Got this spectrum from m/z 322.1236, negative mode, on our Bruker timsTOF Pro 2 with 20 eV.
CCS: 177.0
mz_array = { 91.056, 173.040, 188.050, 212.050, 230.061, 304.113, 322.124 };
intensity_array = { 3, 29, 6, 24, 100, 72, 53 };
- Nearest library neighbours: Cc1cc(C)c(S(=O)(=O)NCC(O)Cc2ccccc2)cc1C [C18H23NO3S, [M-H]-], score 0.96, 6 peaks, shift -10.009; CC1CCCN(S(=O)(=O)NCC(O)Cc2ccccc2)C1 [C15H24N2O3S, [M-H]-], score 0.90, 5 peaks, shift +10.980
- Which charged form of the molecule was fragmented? [M-H]-
- Possible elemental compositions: C15H21N3O3S (+1.6 ppm), C13H23FNO5P (+3.4 ppm), C17H22ClNO3 (+6.4 ppm), C12H25N3O3S2 (-8.8 ppm); 42 CHNOPSFCl formulas within 10 ppm
- Anyone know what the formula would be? C15H21N3O3S
- Major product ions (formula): 304.113 C15H18N3O2S-, 230.061 C8H12N3O3S-, 212.050 C8H10N3O2S-
- Rings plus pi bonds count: 7
- SMILES: Cc1nn(C)c(C)c1S(=O)(=O)NCC(O)Cc1ccccc1
